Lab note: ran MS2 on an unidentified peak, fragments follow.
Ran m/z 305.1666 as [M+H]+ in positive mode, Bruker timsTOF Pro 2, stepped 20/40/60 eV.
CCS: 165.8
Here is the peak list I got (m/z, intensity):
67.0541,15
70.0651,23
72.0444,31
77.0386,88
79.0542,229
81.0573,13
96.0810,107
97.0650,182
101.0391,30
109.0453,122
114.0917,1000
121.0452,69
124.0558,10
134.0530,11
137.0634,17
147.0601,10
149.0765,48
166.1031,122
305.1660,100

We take [M+H]+, so the intact neutral weighs 305.1666 - 1.0073 = 304.1593 Da.
Mass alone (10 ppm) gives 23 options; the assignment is C17H21FN2O2, error +2.0 ppm, RDBE 8.
Fragment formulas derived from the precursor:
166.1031 C10H13FN+, loss of C7H9NO2
114.0917 C6H12NO+, loss of C11H10FNO
109.0453 C7H6F+, loss of C10H16N2O2; fluorobenzyl
97.0650 C6H9O+, loss of C11H13FN2O
96.0810 C6H10N+, loss of C11H12FNO2
79.0542 C6H7+, loss of C11H15FN2O2
77.0386 C6H5+, loss of C11H17FN2O2; phenyl
Result: 3-{[1-(4-fluorophenyl)cyclopropyl]methyl}-1-{7-oxabicyclo[2.2.1]heptan-2-yl}urea | C17H21FN2O2 | C(NC(=O)NC1CC2CCC1O2)C1(c2ccc(F)cc2)CC1
